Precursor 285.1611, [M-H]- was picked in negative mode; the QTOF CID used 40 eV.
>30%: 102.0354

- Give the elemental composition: C17H22N2O2
- Give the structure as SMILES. CC(C)(C)C1OCCC1CNC(=O)c1cccc(C#N)c1
